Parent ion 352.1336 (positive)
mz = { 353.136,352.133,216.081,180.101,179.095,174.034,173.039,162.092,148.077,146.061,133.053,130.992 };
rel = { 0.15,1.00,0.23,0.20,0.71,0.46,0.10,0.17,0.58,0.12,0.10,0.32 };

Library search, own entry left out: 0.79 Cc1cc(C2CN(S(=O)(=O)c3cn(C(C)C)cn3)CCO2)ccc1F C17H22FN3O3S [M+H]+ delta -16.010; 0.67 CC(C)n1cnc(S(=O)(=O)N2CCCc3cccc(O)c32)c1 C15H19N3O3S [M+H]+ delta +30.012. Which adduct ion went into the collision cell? [M+H]+. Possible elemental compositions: C14H15F2N7O2 (+2.3 ppm), C16H21N3O4S (+3.0 ppm), C9H15F6N7O (+6.0 ppm); 75 CHNOPSFCl formulas within 10 ppm. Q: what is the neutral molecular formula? C16H21N3O4S. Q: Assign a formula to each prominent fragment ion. 179.095 C10H13NO2+; 162.092 C10H12NO+; 148.077 C9H10NO+; 146.061 C9H8NO+; 133.053 C8H7NO+; 130.992 C3H3N2O2S+. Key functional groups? phenol; sulfonamide; benzene ring; morpholine; pyrazole. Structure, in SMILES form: CC(C)n1cc(S(=O)(=O)N2CCOC(c3cccc(O)c3)C2)cn1. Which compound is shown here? 3-(4-{[1-(propan-2-yl)-1H-pyrazol-4-yl]sulfonyl}morpholin-2-yl)phenol. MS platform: Bruker timsTOF Pro 2. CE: stepped 20/40/60 eV. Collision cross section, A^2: 177.6.
